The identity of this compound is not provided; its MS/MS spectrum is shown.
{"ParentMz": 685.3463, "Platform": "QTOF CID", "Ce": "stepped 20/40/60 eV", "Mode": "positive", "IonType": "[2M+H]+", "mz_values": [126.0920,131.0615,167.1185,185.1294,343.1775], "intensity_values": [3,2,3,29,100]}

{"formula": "C18H22N4O3", "rdbe": "10", "smiles": "CNC(=O)C12CCOCC1CN(C(=O)Cc1ccc3cn[nH]c3c1)C2"}
